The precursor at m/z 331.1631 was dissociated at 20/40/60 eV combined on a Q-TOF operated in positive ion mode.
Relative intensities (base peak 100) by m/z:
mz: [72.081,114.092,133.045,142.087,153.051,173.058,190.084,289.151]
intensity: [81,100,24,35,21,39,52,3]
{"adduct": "[M+H]+", "formula": "C16H21F3N2O2", "groups": "amide; benzene ring; trifluoromethyl", "smiles": "CC(=O)NC(C(=O)NCCc1ccc(C(F)(F)F)cc1)C(C)C"}
